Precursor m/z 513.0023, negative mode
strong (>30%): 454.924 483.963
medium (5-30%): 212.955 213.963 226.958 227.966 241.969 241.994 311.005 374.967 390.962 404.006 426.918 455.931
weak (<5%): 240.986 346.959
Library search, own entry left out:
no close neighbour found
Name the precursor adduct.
[M-H]-
Exact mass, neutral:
514.0109
Best-fit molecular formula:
C18H18N4O6S4
Assign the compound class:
Organoheterocyclic compounds / Benzothiazoles
Proposed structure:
CCn1c(=NN=c2sc3cc(S(=O)(=O)O)ccc3n2CC)sc2cc(S(=O)(=O)O)ccc21
Title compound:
ABTS
MS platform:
Orbitrap ID-X
Which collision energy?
60% (normalized)
